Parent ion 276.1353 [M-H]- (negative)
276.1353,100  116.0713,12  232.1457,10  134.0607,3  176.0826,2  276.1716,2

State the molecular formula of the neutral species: C14H19N3O3
Peak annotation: 232.1457 C13H18N3O-; 116.0713 C5H10NO2-
Putative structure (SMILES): O=C(O)CCCCNC(=O)C1CCc2ncncc2C1
Which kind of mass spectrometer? Orbitrap ID-X
Energy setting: 20% (normalized)
